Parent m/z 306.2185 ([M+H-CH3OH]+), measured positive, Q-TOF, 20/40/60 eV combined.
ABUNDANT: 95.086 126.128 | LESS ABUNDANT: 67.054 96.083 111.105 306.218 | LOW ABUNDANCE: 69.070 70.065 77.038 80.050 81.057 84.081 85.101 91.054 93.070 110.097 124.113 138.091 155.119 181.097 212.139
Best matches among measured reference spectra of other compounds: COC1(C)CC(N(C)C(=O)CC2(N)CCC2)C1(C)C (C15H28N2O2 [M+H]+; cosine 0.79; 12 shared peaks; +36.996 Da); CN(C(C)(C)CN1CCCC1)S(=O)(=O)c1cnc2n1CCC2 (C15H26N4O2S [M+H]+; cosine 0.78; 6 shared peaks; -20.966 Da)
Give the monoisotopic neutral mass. 337.2365
Empirical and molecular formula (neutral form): C18H31N3O3
Parent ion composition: C17H28N3O2+
Major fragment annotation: 181.097 C9H13N2O2+; 138.091 C8H12NO+; 126.128 C8H16N+; 111.105 C7H13N+; 96.083 C6H10N+; 95.086 C7H11+; 93.070 C7H9+; 67.054 C5H7+
Loss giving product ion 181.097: C8H15N
Molecular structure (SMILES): COC1(C)CC(N(C)C(=O)NC(C)Cc2c(C)noc2C)C1(C)C
Compound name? 1-[1-(3,5-dimethyl-1,2-oxazol-4-yl)propan-2-yl]-3-(3-methoxy-2,2,3-trimethylcyclobutyl)-3-methylurea
